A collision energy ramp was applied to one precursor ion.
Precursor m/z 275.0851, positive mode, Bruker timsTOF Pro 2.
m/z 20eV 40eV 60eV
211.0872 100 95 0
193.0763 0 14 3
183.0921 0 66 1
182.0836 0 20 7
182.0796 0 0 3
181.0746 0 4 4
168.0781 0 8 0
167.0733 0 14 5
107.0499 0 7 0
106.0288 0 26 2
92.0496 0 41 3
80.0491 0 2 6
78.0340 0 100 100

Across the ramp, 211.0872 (C13H11N2O+) is the base peak at the low end and 78.0340 (C5H4N+) at the high end.
adduct: [M+H]+
formula: C14H14N2O2S
smiles: c1ccc(NC(=O)c2ccccn2)c(CS(C)=O)c1
